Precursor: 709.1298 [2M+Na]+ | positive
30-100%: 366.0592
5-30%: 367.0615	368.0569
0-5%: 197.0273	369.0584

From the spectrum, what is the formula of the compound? C18H17NO2S2. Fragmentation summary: 366.0592 C18H17NNaO2S2+. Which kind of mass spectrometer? Bruker timsTOF Pro 2. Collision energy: stepped 20/40/60 eV. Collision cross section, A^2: 250.3.
